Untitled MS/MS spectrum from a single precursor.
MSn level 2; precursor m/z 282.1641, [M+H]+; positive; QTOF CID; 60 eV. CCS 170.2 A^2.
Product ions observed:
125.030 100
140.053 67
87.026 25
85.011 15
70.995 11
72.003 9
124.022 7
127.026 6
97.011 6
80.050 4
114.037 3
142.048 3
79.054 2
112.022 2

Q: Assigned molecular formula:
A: C14H23N3OS
Q: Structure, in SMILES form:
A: CCc1cnc(C(C)NC(=O)NCC2(CC)CC2)s1
